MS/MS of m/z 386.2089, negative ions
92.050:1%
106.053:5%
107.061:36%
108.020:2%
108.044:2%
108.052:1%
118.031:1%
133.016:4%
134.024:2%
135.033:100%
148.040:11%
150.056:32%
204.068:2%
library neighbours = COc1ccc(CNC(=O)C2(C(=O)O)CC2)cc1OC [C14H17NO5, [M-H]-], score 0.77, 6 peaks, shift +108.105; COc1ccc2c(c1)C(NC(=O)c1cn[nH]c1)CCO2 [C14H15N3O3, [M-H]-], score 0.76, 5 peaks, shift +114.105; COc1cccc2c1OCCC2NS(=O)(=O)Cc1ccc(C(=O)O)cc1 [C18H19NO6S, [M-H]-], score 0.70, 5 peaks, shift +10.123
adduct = [M-H]-
neutral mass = 387.2158
candidate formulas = C21H29N3O4 (+1.0 ppm), C14H26F5N7 (-2.1 ppm), C20H34ClNO4 (-3.8 ppm); 55 CHNOPSFCl formulas within 10 ppm
formula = C21H29N3O4
smiles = C(=O)(NCc1ccc(OCC)c(OC)c1)C1CCOC1c1ccnn1C(C)C
instrument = Bruker timsTOF Pro 2
collision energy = 60 eV
ccs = 198.8
